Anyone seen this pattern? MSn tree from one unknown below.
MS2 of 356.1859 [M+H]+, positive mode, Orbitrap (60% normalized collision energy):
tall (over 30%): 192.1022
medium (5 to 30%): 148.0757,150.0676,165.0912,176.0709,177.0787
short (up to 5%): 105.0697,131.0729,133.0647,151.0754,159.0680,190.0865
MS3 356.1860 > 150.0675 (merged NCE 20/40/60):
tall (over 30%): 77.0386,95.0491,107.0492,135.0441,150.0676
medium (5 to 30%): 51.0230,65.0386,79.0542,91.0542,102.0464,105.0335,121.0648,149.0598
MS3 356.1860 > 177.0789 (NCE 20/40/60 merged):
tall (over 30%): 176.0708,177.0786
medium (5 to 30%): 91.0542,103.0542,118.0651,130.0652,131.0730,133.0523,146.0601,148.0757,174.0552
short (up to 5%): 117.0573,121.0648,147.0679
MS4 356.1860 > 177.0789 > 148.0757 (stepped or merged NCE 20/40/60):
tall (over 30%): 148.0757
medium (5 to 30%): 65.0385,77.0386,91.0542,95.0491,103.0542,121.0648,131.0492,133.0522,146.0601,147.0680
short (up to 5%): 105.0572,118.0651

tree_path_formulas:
C21H26NO4+ -(C12H16NO2)-> C9H10O2+
C21H26NO4+ -(C11H15O2)-> C10H11NO2+ -(CHO)-> C9H10NO+
Based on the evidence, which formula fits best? C21H25NO4
SMILES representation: COc1cc2c(cc1OC)C1Cc3ccc(OC)c(OC)c3CN1CC2
Q: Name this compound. Rotundine
